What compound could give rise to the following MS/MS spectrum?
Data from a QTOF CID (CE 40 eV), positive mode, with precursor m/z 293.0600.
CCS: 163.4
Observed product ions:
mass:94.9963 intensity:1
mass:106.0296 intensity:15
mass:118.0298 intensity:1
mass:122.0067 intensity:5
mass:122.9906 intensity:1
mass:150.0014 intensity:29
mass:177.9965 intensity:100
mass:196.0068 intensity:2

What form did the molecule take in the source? [M+H]+. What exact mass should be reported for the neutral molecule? 292.0518. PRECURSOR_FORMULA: C13H13N2O4S+. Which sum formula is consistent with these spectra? C13H12N2O4S. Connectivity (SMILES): O=C(O)C1CCN(C(=O)c2csc(-c3ccoc3)n2)C1. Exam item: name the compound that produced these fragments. 1-[2-(furan-3-yl)-1,3-thiazole-4-carbonyl]pyrrolidine-3-carboxylic acid.
